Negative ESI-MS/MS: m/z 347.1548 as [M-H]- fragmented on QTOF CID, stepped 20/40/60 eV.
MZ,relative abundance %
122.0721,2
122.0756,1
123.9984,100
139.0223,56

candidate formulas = C17H30ClO3P (-0.1 ppm), C17H24N4O2S (+0.2 ppm), C10H21FN10OS (+4.7 ppm), C9H23ClF2N8O2 (+5.8 ppm); 55 CHNOPSFCl formulas within 10 ppm
formula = C17H24N4O2S
precursor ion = C17H23N4O2S-
smiles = CCc1nc(C2CC(O)CN2CCOc2ccc(SC)cc2)n[nH]1
name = (3R,5S)-5-(5-ethyl-1H-1,2,4-triazol-3-yl)-1-{2-[4-(methylsulfanyl)phenoxy]ethyl}pyrrolidin-3-ol
